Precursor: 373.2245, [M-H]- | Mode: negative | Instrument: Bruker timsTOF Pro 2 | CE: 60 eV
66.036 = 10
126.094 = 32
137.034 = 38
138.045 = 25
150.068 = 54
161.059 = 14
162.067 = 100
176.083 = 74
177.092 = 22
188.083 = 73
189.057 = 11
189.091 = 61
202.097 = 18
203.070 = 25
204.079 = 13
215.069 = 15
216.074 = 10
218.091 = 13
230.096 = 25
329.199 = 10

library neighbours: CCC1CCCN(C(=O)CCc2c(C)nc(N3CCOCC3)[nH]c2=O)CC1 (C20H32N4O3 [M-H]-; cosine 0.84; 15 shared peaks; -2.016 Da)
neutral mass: 374.2318
formula: C20H30N4O3
precursor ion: C20H29N4O3-
fragments: 188.083 C10H10N3O-, 176.083 C9H10N3O-, 162.067 C8H8N3O-, 150.068 C7H8N3O-, 126.094 C7H12NO-
smiles: C1COCCN1c1nc(C)c(CCC(=O)N(C2CC2)C(C)C2CC2)c(=O)[nH]1
